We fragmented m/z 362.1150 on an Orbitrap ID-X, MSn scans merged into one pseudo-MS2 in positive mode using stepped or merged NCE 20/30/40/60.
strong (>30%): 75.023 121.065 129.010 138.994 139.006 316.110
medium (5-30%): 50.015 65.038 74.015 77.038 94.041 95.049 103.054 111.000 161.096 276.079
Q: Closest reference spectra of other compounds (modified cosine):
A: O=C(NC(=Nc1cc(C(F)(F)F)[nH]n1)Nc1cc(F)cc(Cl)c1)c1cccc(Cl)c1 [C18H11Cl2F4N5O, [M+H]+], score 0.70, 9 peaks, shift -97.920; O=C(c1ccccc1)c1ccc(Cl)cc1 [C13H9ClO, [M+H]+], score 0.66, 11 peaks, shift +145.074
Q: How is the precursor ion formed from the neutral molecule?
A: [M+H]+
Q: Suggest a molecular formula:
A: C19H20ClNO4
Q: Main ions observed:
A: 138.994 C7H4ClO+; 121.065 C8H9O+; 75.023 C6H3+
Q: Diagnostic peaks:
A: 77.038 = phenyl
Q: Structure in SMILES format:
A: CC(C)(Oc1ccc(CCNC(=O)c2ccc(Cl)cc2)cc1)C(=O)O
Q: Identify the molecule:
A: bezafibrate
